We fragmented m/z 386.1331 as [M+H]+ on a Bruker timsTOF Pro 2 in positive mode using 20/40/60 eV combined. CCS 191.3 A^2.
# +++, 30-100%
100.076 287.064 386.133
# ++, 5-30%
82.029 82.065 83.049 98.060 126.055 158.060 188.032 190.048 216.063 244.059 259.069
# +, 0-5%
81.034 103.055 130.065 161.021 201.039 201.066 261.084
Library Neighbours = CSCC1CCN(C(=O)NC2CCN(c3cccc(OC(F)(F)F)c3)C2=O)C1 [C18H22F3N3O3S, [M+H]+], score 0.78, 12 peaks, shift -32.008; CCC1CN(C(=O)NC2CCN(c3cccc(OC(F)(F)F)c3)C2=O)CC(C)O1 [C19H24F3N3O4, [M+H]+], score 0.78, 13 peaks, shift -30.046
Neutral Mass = 385.1249
Candidate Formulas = C14H28ClN3O3S2 (-0.6 ppm), C17H18F3N3O4 (+2.3 ppm), C16H23ClF3NO4 (-2.5 ppm); 119 CHNOPSFCl formulas within 10 ppm
Formula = C17H18F3N3O4
Fragments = 287.064 C12H10F3N2O3+, 244.059 C11H9F3NO2+, 100.076 C5H10NO+, 98.060 C5H8NO+, 82.029 C4H4NO+
Smiles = O=C1C(NC(=O)N2CC3CC2CO3)CCN1c1cccc(OC(F)(F)F)c1
Name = (1R,4R)-N-{2-oxo-1-[3-(trifluoromethoxy)phenyl]pyrrolidin-3-yl}-2-oxa-5-azabicyclo[2.2.1]heptane-5-carboxamide
